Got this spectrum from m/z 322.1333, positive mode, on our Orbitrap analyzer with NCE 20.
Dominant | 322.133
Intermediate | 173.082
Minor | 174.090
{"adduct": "[M+H]+", "candidate_formulas": "C14H19N5O2S (+0.2 ppm), C15H25Cl2NO2 (-0.7 ppm), C9H22F2N3O5P (-1.5 ppm), C10H22ClF2N3O4 (-2.1 ppm), C9H20ClN9S (+2.9 ppm); 23 CHNOPSFCl formulas within 5 ppm", "formula": "C14H19N5O2S", "fragments": "173.082 C9H9N4+", "smiles": "CN(CC1CN(c2ncnc3[nH]ccc23)C1)S(=O)(=O)C1CC1"}
